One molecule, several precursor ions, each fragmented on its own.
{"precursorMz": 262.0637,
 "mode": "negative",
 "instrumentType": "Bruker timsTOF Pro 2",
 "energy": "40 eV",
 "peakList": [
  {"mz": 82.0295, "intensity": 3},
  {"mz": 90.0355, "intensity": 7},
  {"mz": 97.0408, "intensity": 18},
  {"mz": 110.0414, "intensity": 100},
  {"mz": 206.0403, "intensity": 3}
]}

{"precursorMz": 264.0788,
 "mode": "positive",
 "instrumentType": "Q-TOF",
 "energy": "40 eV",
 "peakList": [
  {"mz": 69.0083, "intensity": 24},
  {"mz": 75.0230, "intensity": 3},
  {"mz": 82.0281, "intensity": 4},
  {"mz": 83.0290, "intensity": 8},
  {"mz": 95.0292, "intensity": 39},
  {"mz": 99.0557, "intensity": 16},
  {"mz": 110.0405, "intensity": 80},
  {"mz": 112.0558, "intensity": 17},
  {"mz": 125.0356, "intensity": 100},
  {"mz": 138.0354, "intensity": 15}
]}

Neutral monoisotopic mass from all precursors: 263.0710 from 262.0637 as [M-H]-, 263.0715 from 264.0788 as [M+H]+.
formula	C12H10FN3O3
fragments	from the [M-H]- precursor, 110.0414 C6H5FN-, 97.0408 C4H5N2O-, 90.0355 C6H4N-
smiles	Cc1conc1NC(=O)C(=O)Nc1cccc(F)c1
